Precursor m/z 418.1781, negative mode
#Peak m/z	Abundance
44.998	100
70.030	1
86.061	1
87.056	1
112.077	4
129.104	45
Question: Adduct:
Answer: [M+HCOO]-
Question: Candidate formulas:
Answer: C10H22F3N9O3 (+0.3 ppm), C20H24FN3O3 (-0.7 ppm), C15H25ClFN7O (+1.6 ppm), C21H28NO3P (-2.1 ppm); 34 CHNOPSFCl formulas within 5 ppm
Question: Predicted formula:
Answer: C20H24FN3O3
Question: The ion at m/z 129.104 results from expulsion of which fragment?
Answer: C15H12FNO4
Question: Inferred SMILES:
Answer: CCCNC(=O)C(C)NC(=O)NCc1cccc(Oc2ccccc2F)c1
Question: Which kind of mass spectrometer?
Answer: Orbitrap ID-X
Question: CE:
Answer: 60% (normalized)
